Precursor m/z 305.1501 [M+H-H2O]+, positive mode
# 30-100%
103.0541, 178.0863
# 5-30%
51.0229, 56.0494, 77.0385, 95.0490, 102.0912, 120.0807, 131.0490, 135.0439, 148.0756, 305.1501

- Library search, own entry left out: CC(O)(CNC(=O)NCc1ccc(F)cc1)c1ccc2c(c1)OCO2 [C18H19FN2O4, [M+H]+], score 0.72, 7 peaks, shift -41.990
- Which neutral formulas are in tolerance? C12H18F4N6 (+1.5 ppm), C16H22N2O5 (+1.6 ppm), C13H23FN2O6 (-1.9 ppm); 20 CHNOPSFCl formulas within 5 ppm
- Chemical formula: C16H22N2O5
- Structure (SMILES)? CC(O)(CNC(=O)NC1CCOCC1)c1ccc2c(c1)OCO2
- Which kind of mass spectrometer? Orbitrap ID-X, MSn scans merged into one pseudo-MS2
- CE: NCE 20/30/40/60 merged
